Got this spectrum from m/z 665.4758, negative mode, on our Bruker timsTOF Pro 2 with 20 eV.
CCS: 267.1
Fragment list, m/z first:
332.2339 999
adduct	[2M-H]-
neutral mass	333.2416
formula	C19H31N3O2
precursor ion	C38H61N6O4-
fragments	332.2339 C19H30N3O2-
rdbe	6
